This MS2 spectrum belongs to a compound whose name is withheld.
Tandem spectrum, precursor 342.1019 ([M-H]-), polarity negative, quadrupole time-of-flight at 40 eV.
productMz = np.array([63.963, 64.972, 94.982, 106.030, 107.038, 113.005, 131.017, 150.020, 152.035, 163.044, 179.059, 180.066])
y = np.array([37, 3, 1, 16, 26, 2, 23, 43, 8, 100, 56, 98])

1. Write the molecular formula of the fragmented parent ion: C15H20NO6S-
2. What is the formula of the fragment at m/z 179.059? C9H9NO3-
3. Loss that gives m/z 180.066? C6H10O3S
4. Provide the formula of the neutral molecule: C15H21NO6S
5. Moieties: ester, phenol, methoxy, aniline nitrogen, sulfonamide, benzene ring
6. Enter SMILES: O=S(=O)(CC1(OC)CCC1)Nc1ccc(C(=O)OCC)cc1O
7. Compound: ethyl 3-hydroxy-4-[(1-methoxycyclobutyl)methanesulfonamido]benzoate
